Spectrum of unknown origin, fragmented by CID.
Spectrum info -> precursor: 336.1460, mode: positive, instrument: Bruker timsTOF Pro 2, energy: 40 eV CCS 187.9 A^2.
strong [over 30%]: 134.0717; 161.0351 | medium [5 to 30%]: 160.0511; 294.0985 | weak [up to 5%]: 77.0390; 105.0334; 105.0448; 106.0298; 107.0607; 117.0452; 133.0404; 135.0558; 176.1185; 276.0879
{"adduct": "[M+H]+", "formula": "C18H17N5O2", "groups": "amide; benzene ring; furan; pyrazole", "name": "5-(furan-2-yl)-N-[2-(propan-2-yl)-2H-indazol-6-yl]-1H-pyrazole-3-carboxamide", "smiles": "CC(C)n1cc2ccc(NC(=O)c3cc(-c4ccco4)[nH]n3)cc2n1"}
